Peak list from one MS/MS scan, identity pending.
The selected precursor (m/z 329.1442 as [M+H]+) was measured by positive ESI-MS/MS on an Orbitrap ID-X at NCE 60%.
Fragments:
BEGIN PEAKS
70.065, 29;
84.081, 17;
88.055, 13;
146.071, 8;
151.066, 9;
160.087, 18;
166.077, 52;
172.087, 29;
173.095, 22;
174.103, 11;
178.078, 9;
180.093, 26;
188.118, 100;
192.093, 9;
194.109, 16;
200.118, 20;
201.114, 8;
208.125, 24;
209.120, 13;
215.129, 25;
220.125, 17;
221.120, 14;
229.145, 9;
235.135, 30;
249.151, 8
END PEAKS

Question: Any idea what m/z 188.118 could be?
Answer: C11H14N3+
Question: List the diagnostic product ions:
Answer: 84.081 = tetrahydropyridinium (piperidine type)
Question: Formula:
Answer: C14H21FN4O2S
Question: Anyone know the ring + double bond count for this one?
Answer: 6
Question: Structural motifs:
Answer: aniline nitrogen, sulfonamide, piperidine, pyrimidine, aryl fluoride
Question: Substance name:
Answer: N-[1-(6-cyclopropyl-5-fluoropyrimidin-4-yl)piperidin-4-yl]-N-methylmethanesulfonamide
Question: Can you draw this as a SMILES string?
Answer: CN(C1CCN(c2ncnc(C3CC3)c2F)CC1)S(C)(=O)=O
